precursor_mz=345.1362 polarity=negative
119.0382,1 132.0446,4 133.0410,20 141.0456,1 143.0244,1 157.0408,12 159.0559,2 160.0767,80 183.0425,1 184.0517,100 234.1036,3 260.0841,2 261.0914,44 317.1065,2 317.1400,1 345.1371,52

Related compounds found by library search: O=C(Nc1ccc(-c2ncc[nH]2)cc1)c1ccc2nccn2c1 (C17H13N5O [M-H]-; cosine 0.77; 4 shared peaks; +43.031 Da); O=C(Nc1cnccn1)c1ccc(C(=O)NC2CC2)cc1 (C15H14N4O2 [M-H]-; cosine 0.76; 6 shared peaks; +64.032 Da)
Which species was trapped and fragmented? [M-H]-
Exact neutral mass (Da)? 346.1430
Deduce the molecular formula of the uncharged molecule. C20H18N4O2
Ion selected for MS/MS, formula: C20H17N4O2-
Annotated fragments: 234.1036 C15H12N3-, 184.0517 C10H6N3O-, 160.0767 C10H10NO-, 157.0408 C9H5N2O-, 133.0410 C7H5N2O-, 132.0446 C8H6NO-
State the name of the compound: N1-cyclopropyl-N4-[3-(1H-imidazol-1-yl)phenyl]benzene-1,4-dicarboxamide
Translate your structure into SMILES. O=C(Nc1cccc(-n2ccnc2)c1)c1ccc(C(=O)NC2CC2)cc1
MS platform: Bruker timsTOF Pro 2
Which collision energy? 40 eV
CCS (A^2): 195.8
